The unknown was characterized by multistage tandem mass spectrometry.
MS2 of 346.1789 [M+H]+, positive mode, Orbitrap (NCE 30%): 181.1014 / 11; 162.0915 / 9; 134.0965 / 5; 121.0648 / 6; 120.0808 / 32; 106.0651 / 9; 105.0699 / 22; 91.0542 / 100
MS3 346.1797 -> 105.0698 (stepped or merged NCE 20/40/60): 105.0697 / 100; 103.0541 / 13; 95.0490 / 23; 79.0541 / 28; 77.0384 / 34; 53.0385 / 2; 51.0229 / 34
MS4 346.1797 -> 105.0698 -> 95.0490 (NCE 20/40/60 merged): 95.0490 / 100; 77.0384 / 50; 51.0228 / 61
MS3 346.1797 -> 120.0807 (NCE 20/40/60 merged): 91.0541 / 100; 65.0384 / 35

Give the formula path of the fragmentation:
C23H24NO2+ -(C15H15NO2)-> C8H9+
C23H24NO2+ -(C15H14O2)-> C8H10N+
{"formula": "C23H23NO2", "smiles": "CC(Oc1ccccc1)C(=O)N(Cc1ccccc1)Cc1ccccc1", "name": "N,N-dibenzyl-2-phenoxypropanamide"}
